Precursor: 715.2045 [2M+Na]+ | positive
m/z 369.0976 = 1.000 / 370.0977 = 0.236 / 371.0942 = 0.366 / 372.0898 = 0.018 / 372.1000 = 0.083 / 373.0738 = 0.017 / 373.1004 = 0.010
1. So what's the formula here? C18H19ClN2O3
2. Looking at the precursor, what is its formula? C36H38Cl2N4NaO6+
3. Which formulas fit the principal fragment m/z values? 369.0976 C18H19ClN2NaO3+
4. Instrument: Bruker timsTOF Pro 2
5. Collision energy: 20 eV
6. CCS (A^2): 255.4
